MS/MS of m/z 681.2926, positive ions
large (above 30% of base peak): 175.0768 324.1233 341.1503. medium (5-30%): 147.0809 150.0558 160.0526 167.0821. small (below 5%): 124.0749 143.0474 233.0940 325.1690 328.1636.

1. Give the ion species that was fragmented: [2M+H]+
2. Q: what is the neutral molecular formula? C19H20N2O4
3. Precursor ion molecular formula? C38H41N4O8+
4. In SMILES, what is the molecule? COc1ccc(C2CC2C(=O)Nc2cc(C(N)=O)ccc2OC)cc1
5. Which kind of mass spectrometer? Bruker timsTOF Pro 2
6. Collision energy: 40 eV
7. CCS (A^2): 264.4
